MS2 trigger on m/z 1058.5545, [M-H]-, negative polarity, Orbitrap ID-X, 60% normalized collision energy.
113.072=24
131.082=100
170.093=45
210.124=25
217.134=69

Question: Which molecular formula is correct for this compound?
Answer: C50H73N15O11
Question: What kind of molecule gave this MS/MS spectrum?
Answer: Organic acids and derivatives / Carboxylic acids and derivatives
Question: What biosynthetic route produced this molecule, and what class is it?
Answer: Amino acids and Peptides > Oligopeptides
Question: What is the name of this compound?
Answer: Bradykinin
Question: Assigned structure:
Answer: NC(N)=NCCCC(N)C(=O)N1CCCC1C(=O)N1CCCC1C(=O)NCC(=O)NC(Cc1ccccc1)C(=O)NC(CO)C(=O)N1CCCC1C(=O)NC(Cc1ccccc1)C(=O)NC(CCCN=C(N)N)C(=O)O
